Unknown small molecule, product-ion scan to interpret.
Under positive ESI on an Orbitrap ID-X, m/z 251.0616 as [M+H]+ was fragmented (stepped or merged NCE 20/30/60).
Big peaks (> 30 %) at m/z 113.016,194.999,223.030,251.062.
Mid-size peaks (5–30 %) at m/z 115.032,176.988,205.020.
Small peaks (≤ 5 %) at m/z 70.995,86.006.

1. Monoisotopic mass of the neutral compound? 250.0541
2. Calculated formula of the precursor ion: C8H16N2O3PS+
3. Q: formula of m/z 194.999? C4H8N2O3PS+
4. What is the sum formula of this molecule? C8H15N2O3PS
5. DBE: 3
6. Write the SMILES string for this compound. CCOP(=O)(Cc1csc(N)n1)OCC
